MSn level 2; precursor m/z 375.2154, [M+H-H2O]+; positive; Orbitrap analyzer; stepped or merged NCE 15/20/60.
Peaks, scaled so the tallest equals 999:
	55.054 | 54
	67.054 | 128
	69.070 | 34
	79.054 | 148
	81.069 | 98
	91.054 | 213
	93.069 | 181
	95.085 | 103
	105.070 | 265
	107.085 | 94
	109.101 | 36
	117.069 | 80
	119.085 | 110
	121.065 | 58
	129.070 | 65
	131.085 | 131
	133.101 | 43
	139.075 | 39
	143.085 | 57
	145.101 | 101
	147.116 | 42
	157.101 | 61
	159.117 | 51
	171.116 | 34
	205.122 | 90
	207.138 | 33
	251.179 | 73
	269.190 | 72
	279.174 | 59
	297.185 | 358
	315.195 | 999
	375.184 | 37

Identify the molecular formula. C22H32O6
Putative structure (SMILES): CC(=O)OCC12CCC(C)C(C)(CCC3=CC(=O)OC3)C1CC(O)C=C2CO
Proper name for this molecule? Blinin
Genus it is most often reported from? Eschenbachia
